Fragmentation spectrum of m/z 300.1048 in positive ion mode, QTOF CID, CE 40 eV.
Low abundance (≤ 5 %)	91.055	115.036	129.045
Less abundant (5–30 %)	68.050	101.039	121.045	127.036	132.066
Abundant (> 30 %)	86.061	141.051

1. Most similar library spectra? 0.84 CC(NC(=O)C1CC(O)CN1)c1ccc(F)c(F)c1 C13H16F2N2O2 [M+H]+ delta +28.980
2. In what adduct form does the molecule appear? [M+H]+
3. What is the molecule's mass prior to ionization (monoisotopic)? 299.0969
4. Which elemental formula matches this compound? C14H15F2NO4
5. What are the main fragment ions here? 141.051 C8H7F2+; 132.066 C5H10NO3+; 127.036 C7H5F2+; 121.045 C8H6F+; 101.039 C8H5+; 86.061 C4H8NO+; 68.050 C4H6N+
6. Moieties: carboxylic acid; amide; alcohol; benzene ring; pyrrolidine; aryl fluoride
7. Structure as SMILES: O=C(O)C1CC(O)CN1C(=O)CCc1ccc(F)c(F)c1
